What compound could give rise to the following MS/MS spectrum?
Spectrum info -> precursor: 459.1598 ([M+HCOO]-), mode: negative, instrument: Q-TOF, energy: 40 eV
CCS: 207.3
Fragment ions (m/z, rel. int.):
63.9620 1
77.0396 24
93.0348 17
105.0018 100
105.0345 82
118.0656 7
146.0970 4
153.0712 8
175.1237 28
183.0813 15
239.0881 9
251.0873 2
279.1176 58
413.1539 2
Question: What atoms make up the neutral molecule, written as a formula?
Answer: C22H26N2O4S
Question: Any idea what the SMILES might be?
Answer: O=C(NC1CCN(S(=O)(=O)C2CC2)CC1)C(Oc1ccccc1)c1ccccc1
